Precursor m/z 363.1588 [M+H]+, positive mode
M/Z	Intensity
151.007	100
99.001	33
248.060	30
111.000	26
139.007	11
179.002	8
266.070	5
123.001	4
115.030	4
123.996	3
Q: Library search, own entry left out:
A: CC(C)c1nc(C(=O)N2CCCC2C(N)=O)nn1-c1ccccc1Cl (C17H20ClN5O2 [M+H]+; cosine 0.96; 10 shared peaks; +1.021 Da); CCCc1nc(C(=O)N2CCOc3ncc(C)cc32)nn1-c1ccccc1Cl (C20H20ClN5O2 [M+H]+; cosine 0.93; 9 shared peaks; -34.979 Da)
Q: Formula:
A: C18H23ClN4O2
Q: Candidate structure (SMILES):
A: CC(C)c1nc(C(=O)NC2(CC)CCOC2)nn1-c1ccccc1Cl
Q: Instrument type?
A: Bruker timsTOF Pro 2
Q: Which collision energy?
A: 60 eV
Q: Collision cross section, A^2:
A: 189.9
